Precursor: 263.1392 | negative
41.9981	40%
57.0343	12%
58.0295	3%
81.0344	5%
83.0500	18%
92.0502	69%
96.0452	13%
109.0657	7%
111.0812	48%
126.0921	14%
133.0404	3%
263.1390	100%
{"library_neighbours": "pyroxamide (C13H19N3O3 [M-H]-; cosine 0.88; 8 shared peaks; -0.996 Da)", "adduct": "[M-H]-", "candidate_formulas": "C9H21ClN6O (-0.2 ppm), C8H21N6O2P (+0.4 ppm), C7H17FN8O2 (+2.4 ppm), C12H22F2N2S (-2.6 ppm), C14H20N2O3 (-3.5 ppm); 6 CHNOPSFCl formulas within 5 ppm", "formula": "C14H20N2O3", "diagnostic_ions": "41.9981 = cyanate", "class": "Benzene and substituted derivatives", "smiles": "O=C(CCCCCCC(=O)Nc1ccccc1)NO", "name": "Vorinostat", "reported_from": "Humicola fuscoatra", "instrument": "Orbitrap ID-X, MSn scans merged into one pseudo-MS2", "collision_energy": "merged NCE 20/30/40/60"}
